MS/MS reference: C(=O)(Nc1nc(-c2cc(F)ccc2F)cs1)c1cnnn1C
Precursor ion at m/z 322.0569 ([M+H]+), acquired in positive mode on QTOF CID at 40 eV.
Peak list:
strong (>30%): 239.009
medium (5-30%): 84.057 171.008 191.008 211.998 225.030
weak (<5%): 127.036 170.001
